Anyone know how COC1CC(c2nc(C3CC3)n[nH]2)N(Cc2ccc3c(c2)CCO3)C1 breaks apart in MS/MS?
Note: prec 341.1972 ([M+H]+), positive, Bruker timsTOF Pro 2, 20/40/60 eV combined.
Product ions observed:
>30%: 133.066
5-30%: 105.071,207.125,341.196
<5%: 79.055,103.055
CCS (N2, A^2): 184.0
